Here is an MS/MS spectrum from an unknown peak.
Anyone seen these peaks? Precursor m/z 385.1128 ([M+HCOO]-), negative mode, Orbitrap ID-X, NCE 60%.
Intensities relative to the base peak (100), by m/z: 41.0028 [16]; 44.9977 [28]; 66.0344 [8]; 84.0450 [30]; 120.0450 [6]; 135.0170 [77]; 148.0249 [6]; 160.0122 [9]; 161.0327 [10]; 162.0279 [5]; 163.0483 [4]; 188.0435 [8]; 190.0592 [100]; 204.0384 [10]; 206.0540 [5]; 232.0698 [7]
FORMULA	C15H15F3N4O2
SMILES	N1(C(=O)CCc2ccc(=O)[nH]c2)CCn2nc(C(F)(F)F)cc2C1
